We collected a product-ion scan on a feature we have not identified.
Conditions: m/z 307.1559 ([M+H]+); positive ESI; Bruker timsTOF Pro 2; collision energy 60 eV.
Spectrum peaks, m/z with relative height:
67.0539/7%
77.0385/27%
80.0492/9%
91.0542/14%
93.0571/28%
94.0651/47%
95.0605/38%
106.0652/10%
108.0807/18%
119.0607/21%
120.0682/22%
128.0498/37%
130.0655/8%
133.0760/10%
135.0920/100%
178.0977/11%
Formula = C18H18N4O
Smiles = C1Cc2c(cnn2C)C(NC(=O)c2ccc3ccccc3n2)C1
